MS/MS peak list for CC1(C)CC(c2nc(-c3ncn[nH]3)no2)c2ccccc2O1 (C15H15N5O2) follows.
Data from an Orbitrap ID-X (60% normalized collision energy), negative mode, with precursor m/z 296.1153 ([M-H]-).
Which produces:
| m/e | I(rel) |
| ---: | ---: |
| 108.0311 | 1000 |
| 107.0233 | 186 |
| 80.0249 | 154 |
| 66.0092 | 141 |
| 93.0202 | 129 |
| 118.0294 | 27 |
| 198.0540 | 26 |
| 93.0340 | 21 |
